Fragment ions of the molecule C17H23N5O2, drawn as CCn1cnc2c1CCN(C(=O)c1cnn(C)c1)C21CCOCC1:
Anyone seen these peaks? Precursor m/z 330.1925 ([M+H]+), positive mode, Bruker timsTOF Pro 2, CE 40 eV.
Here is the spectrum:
# w below 5%
173.1081 [C11H13N2+]; 119.0614 [C7H7N2+]; 149.1081 [C9H13N2+]
# m 5-30%
147.0926 [C9H11N2+]; 163.1234 [C10H15N2+]; 120.0821 [C8H10N+]; 160.0997 [C10H12N2+]; 161.1077 [C10H13N2+]; 132.0817 [C9H10N+]; 159.0925 [C10H11N2+]; 312.1830 [C17H22N5O+]; 205.1341 [C12H17N2O+]; 134.0845 [C8H10N2+]; 162.1150 [C10H14N2+]; 146.0858 [C9H10N2+]; 330.1934 [C17H24N5O2+]
# s above 30% of base peak
175.1239 [C11H15N2+]; 109.0407 [C5H5N2O+]; 300.1832 [C16H22N5O+]; 187.1240 [C12H15N2+]
